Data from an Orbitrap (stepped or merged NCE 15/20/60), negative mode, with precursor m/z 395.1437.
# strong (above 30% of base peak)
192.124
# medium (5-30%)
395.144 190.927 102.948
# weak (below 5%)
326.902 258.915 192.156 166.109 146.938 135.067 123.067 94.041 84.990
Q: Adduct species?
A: [M-H]-
Q: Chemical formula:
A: C17H19F3N6O2
Q: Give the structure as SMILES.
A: CN1CCN(c2cc(NC(=O)Nc3ccc(OC(F)(F)F)cc3)ncn2)CC1
